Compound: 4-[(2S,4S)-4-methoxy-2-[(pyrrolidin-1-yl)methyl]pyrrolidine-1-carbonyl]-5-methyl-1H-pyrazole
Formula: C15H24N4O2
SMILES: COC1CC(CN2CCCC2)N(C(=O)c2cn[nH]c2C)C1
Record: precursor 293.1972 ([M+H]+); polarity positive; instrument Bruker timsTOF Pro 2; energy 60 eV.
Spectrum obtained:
intense:
109.040
moderate:
82.066 122.072
faint:
82.030 95.061 114.092 222.124
Ion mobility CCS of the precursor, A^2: 170.4
